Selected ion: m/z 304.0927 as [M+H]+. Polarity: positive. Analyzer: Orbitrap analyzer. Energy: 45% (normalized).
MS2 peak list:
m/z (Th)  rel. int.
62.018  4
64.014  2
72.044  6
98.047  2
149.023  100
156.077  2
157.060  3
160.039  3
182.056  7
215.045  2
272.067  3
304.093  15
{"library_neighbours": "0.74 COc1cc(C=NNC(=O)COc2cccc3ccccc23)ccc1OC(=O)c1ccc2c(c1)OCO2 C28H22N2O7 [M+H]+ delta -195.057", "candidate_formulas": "C14H13N3O5 (-0.3 ppm), C10H9F4N7 (-0.4 ppm), C13H19FNO2PS (-1.3 ppm); 22 CHNOPSFCl formulas within 5 ppm", "formula": "C14H13N3O5", "groups": "amide; methoxy; benzene ring; pyrimidine", "smiles": "COc1ncc(NC(=O)c2ccc3c(c2)OCO3)c(OC)n1"}
